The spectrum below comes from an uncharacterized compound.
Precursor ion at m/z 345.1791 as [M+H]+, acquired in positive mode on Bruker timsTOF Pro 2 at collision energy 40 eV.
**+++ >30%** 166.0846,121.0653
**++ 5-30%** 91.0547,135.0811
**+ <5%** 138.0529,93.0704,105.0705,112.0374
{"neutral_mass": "344.1712", "precursor_ion": "C17H24F3N2O2+", "fragments": "166.0846 C7H11F3N+, 121.0653 C8H9O+, 91.0547 C7H7+", "diagnostic_ions": "91.0547 = benzyl/tropylium", "formula": "C17H23F3N2O2", "rdbe": "6", "groups": "amide, methoxy, tertiary amine, benzene ring, piperidine, trifluoromethyl", "smiles": "COc1ccccc1CCC(=O)NC1CCC(C(F)(F)F)N(C)C1"}
